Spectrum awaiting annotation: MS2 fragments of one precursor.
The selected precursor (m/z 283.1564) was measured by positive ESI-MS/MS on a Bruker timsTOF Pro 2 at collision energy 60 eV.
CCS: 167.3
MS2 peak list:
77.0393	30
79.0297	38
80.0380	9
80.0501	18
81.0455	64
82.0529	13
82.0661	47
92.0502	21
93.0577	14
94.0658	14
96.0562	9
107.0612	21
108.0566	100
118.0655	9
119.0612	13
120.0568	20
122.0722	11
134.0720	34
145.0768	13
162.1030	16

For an [M+H]+ ion, the uncharged species has mass 283.1564 - 1.0073 = 282.1491 Da.
Formula: C16H18N4O, +3.8 ppm, RDBE 10 (one of 20 candidates at 10 ppm).
MS2 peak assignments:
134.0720 C7H8N3+, loss of C9H11NO
120.0568 C6H6N3+, loss of C10H13NO
108.0566 C5H6N3+, loss of C11H13NO
107.0612 C6H7N2+, loss of C10H12N2O
92.0502 C6H6N+, loss of C10H13N3O
82.0661 C5H8N+, loss of C11H11N3O
81.0455 C4H5N2+, loss of C12H14N2O
79.0297 C4H3N2+, loss of C12H16N2O
77.0393 C6H5+, loss of C10H14N4O; phenyl
Result: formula C16H18N4O, SMILES C1CC(C(=O)Nc2ccccc2)CCN1c1cnccn1
